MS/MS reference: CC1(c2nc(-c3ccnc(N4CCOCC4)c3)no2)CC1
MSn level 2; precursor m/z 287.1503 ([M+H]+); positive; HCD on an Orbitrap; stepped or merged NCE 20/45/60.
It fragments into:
55.0542[0.05]
91.0290[0.04]
137.0346[0.04]
144.0557[0.03]
146.0712[0.16]
161.0822[0.03]
162.0662[0.61]
188.0820[0.02]
190.0976[0.04]
206.0926[0.13]
243.1242[0.16]
287.1504[1.00]
